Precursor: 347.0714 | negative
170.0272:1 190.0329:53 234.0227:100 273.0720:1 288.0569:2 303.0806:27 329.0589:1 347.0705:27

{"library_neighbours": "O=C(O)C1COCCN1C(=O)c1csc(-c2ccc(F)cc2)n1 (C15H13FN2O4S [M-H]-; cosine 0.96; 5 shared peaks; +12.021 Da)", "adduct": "[M-H]-", "formula": "C16H16N2O5S", "fragments": "303.0806 C15H15N2O3S-, 190.0329 C10H8NOS-", "smiles": "COc1ccc(-c2nc(C(=O)N3CCOCC3C(=O)O)cs2)cc1", "instrument": "Bruker timsTOF Pro 2", "collision_energy": "20 eV", "ccs": "192.2"}
